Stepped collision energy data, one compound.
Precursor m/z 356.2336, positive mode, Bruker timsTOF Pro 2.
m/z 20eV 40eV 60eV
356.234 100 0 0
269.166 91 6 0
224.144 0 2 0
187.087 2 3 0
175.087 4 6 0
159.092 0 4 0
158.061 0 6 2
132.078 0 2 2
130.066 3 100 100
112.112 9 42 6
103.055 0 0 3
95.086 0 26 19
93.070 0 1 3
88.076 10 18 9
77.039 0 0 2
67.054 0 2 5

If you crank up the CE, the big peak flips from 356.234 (C21H30N3O2+) to 130.066 (C9H8N+).
adduct: [M+H]+
formula: C21H29N3O2
smiles: c1ccc2c(CC(=O)NCC3(N4CCOCC4)CCCCC3)c[nH]c2c1
